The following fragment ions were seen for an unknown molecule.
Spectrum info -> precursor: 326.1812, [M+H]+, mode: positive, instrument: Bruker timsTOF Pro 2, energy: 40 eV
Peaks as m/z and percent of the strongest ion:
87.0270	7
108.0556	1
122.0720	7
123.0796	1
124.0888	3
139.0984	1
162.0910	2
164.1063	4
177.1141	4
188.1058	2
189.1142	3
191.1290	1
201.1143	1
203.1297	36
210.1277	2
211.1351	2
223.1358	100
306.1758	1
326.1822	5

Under [M+H]+, neutral M equals 326.1812 - 1.0073 = 325.1739 Da.
Formula: C15H24FN5S, +0.9 ppm, RDBE 6 (one of 24 candidates at 10 ppm).
The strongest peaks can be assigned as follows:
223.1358 C11H16FN4+, loss of C4H9NS
203.1297 C11H15N4+, loss of C4H10FNS
177.1141 C9H13N4+, loss of C6H12FNS
164.1063 C8H12N4+, loss of C7H13FNS
122.0720 C6H8N3+, loss of C9H17FN2S
87.0270 C4H7S+, loss of C11H18FN5
Substructure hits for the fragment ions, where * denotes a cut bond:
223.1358 *CC1CC(F)CN1c1ccnc(N(C)C)n1
203.1297 *CC1CC(*)CN1c1ccnc(N(C)C)n1
122.0720 *c1ccnc(N(C)C)n1
87.0270 *C1CCSC1
So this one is 4-[(2S,4S)-4-fluoro-2-{[(thiolan-3-yl)amino]methyl}pyrrolidin-1-yl]-N,N-dimethylpyrimidin-2-amine, C15H24FN5S, with SMILES CN(C)c1nccc(N2CC(F)CC2CNC2CCSC2)n1.
